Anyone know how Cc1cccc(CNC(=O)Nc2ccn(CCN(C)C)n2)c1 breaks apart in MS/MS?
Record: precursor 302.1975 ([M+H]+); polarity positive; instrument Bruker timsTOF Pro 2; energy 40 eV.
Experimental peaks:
BIG PEAKS: [105.0702 [C8H9+], 72.0813 [C4H10N+]]
MID-SIZE PEAKS: [79.0544 [C6H7+]]
SMALL PEAKS: [70.0654 [C4H8N+], 103.0546 [C8H7+], 77.0387 [C6H5+]]
Ion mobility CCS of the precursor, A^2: 175.2
